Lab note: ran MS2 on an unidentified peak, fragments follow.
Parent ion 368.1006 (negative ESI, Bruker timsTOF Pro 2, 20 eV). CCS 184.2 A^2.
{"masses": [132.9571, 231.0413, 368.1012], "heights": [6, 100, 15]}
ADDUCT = [M-H]-
FORMULA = C12H18F3N5O3S
SMILES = CCn1cc(NC(=O)NC2CCN(S(=O)(=O)C(F)(F)F)CC2)cn1
